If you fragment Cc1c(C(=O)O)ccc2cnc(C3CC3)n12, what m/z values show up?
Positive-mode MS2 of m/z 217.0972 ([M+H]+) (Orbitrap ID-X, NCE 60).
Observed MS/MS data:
strong (>30%): 187.050 [C10H7N2O2+] 122.060 104.049 95.049 94.065 80.049 79.054 77.038 53.038
medium (5-30%): 105.045 92.049 67.054
